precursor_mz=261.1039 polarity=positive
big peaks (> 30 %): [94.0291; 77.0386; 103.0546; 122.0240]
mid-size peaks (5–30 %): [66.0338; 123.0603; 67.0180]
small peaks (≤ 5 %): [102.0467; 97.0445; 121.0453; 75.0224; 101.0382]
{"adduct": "[M+H]+", "candidate_formulas": "C8H19Cl2FN4 (-1.8 ppm), C14H13FN2O2 (+2.0 ppm), C8H15F3N2O4 (-6.8 ppm), C9H19F2O4P (-8.8 ppm); 23 CHNOPSFCl formulas within 10 ppm", "formula": "C14H13FN2O2", "precursor_ion": "C14H14FN2O2+", "fragments": "122.0240 C6H4NO2+; 103.0546 C8H7+; 94.0291 C5H4NO+; 77.0386 C6H5+; 66.0338 C4H4N+", "smiles": "O=C(NCCc1ccc(F)cc1)c1cccnc1O", "name": "N-[2-(4-fluorophenyl)ethyl]-2-hydroxypyridine-3-carboxamide", "instrument": "Bruker timsTOF Pro 2", "collision_energy": "60 eV", "ccs": "157.9"}
